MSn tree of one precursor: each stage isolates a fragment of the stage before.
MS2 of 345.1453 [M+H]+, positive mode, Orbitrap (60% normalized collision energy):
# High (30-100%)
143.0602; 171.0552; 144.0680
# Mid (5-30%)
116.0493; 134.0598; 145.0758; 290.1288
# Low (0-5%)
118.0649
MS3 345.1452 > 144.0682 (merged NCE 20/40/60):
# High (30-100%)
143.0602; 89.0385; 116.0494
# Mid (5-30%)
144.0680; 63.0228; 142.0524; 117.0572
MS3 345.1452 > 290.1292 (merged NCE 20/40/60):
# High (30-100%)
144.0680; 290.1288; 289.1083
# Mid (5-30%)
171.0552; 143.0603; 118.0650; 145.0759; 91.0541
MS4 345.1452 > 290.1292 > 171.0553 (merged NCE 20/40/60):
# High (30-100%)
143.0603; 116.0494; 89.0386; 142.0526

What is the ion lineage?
C19H17N6O+ -(C10H9N4O)-> C9H8N2+
So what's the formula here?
C19H16N6O
Candidate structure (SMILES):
Cc1nc(-c2cccc(NC(=O)c3ccc(-n4ccnc4)cc3)c2)n[nH]1
